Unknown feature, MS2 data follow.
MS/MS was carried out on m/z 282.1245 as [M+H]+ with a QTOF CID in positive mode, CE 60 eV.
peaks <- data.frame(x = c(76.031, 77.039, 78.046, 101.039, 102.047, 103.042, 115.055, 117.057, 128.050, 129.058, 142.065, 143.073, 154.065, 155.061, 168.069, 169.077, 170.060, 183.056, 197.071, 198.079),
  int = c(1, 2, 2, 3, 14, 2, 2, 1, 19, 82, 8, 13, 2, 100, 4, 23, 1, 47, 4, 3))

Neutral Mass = 281.1164
Precursor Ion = C16H16N3O2+
Fragments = 183.056 C11H7N2O+, 169.077 C11H9N2+, 155.061 C10H7N2+, 129.058 C9H7N+, 128.050 C9H6N+
Diagnostic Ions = 77.039 = phenyl
Formula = C16H15N3O2
Rdbe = 11
Groups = amide; benzene ring; pyridine
Smiles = Cc1noc(C)c1N(C)C(=O)c1cccc2ncccc12
